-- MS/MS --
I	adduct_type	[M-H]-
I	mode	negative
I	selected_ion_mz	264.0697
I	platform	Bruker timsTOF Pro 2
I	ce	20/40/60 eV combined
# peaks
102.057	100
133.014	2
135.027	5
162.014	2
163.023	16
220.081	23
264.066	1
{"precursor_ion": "C13H14NO3S-", "fragments": "220.081 C12H14NOS-; 163.023 C9H7OS-; 102.057 C4H8NO2-", "formula": "C13H15NO3S", "groups": "carboxylic acid, amide, thioether, benzene ring", "smiles": "CCN(CC(=O)O)C(=O)C1CSc2ccccc21"}
